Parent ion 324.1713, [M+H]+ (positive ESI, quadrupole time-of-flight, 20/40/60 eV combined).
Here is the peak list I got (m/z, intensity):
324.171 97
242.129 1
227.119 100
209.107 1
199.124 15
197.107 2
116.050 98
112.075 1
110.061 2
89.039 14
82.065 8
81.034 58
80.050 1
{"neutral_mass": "323.1634", "formula": "C19H21N3O2", "smiles": "N#Cc1ccc(CN2CCC(C(=O)NCc3ccco3)CC2)cc1"}
